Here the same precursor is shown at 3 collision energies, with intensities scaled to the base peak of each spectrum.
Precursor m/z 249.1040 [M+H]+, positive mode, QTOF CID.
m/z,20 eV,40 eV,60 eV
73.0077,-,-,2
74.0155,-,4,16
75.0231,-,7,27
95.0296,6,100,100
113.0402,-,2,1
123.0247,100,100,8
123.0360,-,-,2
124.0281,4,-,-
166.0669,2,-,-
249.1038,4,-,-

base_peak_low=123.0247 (C7H4FO+); base_peak_high=95.0296 (C6H4F+)
{"formula": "C13H13FN2O2", "name": "3-fluoro-N-methyl-N-[(5-methyl-1,2-oxazol-3-yl)methyl]benzamide", "smiles": "Cc1cc(CN(C)C(=O)c2cccc(F)c2)no1"}
